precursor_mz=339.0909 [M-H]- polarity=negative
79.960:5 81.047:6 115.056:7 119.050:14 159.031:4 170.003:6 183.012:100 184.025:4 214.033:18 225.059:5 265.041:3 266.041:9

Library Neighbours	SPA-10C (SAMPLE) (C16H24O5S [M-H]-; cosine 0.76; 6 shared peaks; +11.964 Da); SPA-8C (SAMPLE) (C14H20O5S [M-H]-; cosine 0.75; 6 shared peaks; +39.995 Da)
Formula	C17H16N4O2S
Fragments	214.033 C12H8NOS-; 81.047 C4H5N2-
Groups	amide; benzene ring; thiophene; pyrazole
Smiles	Cc1sc(NC(=O)c2ccnn2C)c(C(N)=O)c1-c1ccccc1
Name	N-(3-carbamoyl-5-methyl-4-phenylthiophen-2-yl)-1-methyl-1H-pyrazole-5-carboxamide
Instrument	Bruker timsTOF Pro 2
Collision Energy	60 eV
Ccs	181.8
